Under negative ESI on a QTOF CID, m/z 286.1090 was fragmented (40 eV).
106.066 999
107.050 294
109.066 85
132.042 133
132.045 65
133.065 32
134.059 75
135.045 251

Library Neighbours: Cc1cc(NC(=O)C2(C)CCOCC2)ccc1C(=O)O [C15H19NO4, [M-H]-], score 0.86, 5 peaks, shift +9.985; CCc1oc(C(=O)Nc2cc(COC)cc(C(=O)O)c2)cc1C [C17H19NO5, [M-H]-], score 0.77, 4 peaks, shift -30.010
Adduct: [M-H]-
Neutral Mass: 287.1158
Formula: C16H17NO4
Fragments: 135.045 C8H7O2-, 107.050 C7H7O-, 106.066 C7H8N-
Groups: carboxylic acid; amide; benzene ring; furan
Smiles: CCc1cc(C)c(C(=O)Nc2cc(C(=O)O)ccc2C)o1
